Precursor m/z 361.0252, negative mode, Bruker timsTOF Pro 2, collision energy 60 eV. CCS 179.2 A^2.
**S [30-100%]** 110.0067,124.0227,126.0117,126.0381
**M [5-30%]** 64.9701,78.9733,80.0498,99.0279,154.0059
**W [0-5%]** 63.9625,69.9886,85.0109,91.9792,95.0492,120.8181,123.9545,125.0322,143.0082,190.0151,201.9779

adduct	[M-H]-
fragments	126.0381 C6H8NS-; 124.0227 C6H6NS-; 110.0067 C5H4NS-; 78.9733 HNO2S-; 64.9701 HO2S-
formula	C14H16ClFN2O2S2
smiles	CCc1cnc(CCNS(=O)(=O)Cc2cc(Cl)ccc2F)s1
